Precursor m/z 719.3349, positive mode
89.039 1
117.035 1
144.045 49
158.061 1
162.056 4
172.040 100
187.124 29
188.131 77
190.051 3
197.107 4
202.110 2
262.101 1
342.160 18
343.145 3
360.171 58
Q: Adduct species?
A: [2M+H]+
Q: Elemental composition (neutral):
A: C22H21N3O2
Q: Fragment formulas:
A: 360.171 C22H22N3O2+; 188.131 C12H16N2+; 172.040 C10H6NO2+
Q: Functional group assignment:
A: amide; aniline nitrogen; benzene ring; pyridine; piperidine
Q: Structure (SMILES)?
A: O=C(c1cc2ccccc2c(=O)[nH]1)N1CC2CCCCN2c2ccccc21
Q: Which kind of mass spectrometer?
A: Bruker timsTOF Pro 2
Q: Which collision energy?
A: 60 eV
Q: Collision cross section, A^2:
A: 276.4
